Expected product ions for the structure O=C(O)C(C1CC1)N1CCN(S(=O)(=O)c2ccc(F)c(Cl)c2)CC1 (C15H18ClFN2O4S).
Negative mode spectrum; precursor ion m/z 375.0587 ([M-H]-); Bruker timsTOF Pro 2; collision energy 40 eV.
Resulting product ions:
strong (>30%): 192.953 331.068
medium (5-30%): 128.991 207.964
weak (<5%): 142.995 233.980 277.023 289.024
